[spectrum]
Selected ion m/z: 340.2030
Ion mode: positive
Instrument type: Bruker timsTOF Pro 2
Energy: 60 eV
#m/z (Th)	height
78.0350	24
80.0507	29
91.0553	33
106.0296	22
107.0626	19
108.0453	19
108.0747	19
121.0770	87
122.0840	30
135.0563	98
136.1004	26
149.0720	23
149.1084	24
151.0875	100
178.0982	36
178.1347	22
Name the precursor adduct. [M+H]+. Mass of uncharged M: 339.1947. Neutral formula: C20H25N3O2. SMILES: CN(C)c1ccc(C(=O)N2CCC(OCc3ccccc3)CC2)cn1.
